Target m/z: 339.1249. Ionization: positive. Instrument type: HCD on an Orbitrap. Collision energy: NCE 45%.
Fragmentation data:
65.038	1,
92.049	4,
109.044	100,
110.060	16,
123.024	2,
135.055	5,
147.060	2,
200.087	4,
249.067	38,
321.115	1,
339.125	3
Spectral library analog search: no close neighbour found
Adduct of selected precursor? [M+H]+
Possible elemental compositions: C12H22F4O4S (+0.4 ppm), C11H23N4O4PS (-0.4 ppm), C18H23FOS2 (+0.6 ppm), C18H15FN4O2 (-0.8 ppm), C21H22S2 (+3.9 ppm); 37 CHNOPSFCl formulas within 5 ppm
What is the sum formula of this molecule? C18H15FN4O2
Which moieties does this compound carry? amide, benzene ring, pyridine, aryl fluoride
Best-matching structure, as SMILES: Cc1cccc(NC(=O)c2ccc(=O)n(Cc3cccc(F)c3)n2)n1
